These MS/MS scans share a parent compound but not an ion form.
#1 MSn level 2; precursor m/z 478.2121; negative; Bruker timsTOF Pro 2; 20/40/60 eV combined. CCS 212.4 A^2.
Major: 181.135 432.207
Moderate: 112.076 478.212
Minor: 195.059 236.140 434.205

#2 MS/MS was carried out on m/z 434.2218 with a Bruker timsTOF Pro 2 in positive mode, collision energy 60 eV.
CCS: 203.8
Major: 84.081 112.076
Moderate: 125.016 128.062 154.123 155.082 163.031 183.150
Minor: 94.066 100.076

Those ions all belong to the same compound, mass 433.2139 from 478.2121 as [M+HCOO]-, 433.2145 from 434.2218 as [M+H]+.
{"formula": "C23H32ClN3O3", "fragments": "from the [M+H]+ precursor, 163.031 C10H8Cl+, 154.123 C9H16NO+, 125.016 C7H6Cl+, 112.076 C6H10NO+, 84.081 C5H10N+", "name": "N1-{[4-(3-chlorophenyl)oxan-4-yl]methyl}-N3-(cyclopropylmethyl)piperidine-1,3-dicarboxamide", "smiles": "C(NC(=O)C1CCCN(C(=O)NCC2(c3cccc(Cl)c3)CCOCC2)C1)C1CC1"}
